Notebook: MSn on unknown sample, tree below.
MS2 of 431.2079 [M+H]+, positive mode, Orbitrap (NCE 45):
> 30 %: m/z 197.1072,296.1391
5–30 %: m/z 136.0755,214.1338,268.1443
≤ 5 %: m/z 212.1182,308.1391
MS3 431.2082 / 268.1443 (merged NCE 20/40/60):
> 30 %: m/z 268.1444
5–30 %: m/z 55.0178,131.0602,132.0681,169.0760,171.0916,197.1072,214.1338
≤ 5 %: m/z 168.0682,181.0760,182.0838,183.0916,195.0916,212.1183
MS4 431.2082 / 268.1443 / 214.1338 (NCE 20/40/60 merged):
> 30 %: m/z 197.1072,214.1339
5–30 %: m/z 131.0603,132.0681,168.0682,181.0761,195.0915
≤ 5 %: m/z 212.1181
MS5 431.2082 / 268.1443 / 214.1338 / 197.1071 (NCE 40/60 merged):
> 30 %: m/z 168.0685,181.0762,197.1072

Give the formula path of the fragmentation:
C25H27N4O3+, minus C9H9NO2 gives C16H18N3O+, minus C3H2O gives C13H16N3+, minus H3N gives C13H13N2+
Molecular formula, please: C25H26N4O3. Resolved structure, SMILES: COc1cccc(N2CC(C(=O)N3CCC(c4ccc5cccnc5n4)CC3)CC2=O)c1.
